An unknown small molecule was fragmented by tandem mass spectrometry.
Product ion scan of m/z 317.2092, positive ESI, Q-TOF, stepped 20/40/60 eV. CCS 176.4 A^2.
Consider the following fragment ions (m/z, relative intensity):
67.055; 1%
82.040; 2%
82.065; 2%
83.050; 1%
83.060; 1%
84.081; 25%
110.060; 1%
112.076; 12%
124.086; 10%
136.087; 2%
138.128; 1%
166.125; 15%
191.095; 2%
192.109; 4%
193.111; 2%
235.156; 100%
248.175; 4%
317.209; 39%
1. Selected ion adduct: [M+H]+
2. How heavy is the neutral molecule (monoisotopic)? 316.2012
3. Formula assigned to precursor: C16H25N6O+
4. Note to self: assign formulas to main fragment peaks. 235.156 C12H19N4O+, 166.125 C10H16NO+, 124.086 C6H10N3+, 112.076 C6H10NO+, 84.081 C5H10N+
5. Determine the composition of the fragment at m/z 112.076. C6H10NO+
6. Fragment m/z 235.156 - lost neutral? C4H6N2
7. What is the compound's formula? C16H24N6O
8. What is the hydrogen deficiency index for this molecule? 8
9. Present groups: amide; pyrrolidine; pyrazole
10. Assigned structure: Cc1cnn(CC2CCCN2C(=O)C(C(C)C)n2cncn2)c1
